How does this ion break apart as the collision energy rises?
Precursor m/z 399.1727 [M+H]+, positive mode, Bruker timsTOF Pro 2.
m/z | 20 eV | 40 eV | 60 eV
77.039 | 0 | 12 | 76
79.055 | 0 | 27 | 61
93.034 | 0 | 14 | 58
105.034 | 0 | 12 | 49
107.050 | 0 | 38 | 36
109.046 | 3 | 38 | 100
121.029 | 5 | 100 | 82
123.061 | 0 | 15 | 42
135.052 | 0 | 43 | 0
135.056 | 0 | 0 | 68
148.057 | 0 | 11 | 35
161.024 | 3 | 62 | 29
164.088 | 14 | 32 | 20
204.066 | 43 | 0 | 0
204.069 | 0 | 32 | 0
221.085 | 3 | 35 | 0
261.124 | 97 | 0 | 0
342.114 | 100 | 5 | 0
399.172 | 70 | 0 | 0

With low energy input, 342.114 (C19H17FNO4+) is the prominent product ion; with high energy input, 109.046 (C7H6F+) is.
What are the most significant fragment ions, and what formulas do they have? 342.114 C19H17FNO4+; 221.085 C12H12FNO2+; 164.088 C10H11FN+; 148.057 C9H7FN+; 123.061 C8H8F+; 109.046 C7H6F+. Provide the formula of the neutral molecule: C22H23FN2O4. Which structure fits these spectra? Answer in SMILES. O=C(NC1CC1)c1cccc(OCC(=O)N2CCOC(c3ccc(F)cc3)C2)c1.
